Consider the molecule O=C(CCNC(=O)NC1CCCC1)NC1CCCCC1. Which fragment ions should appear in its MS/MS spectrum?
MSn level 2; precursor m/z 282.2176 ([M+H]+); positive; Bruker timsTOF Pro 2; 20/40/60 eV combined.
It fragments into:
72.0447	6	C3H6NO+
83.0857	9	C6H11+
86.0968	5	C5H12N+
100.1126	13	C6H14N+
115.0503	4	C4H7N2O2+
154.1231	9	C9H16NO+
171.1496	100	C9H19N2O+
183.1135	4	C9H15N2O2+
197.1287	18	C10H17N2O2+
